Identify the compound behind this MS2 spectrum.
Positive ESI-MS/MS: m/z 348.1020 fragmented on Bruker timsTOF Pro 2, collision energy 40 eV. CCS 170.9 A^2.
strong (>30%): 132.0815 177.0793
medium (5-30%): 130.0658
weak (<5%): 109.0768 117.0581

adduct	[M+H]+
neutral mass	347.0940
precursor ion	C16H18N3O4S+
fragments	177.0793 C10H11NO2+, 132.0815 C9H10N+, 130.0658 C9H8N+, 109.0768 C6H9N2+
formula	C16H17N3O4S
rdbe	10
groups	carboxylic acid; aniline nitrogen; sulfonamide; benzene ring; imidazole
smiles	O=C(O)C1CCN(S(=O)(=O)c2cnc3n2CCC3)c2ccccc21
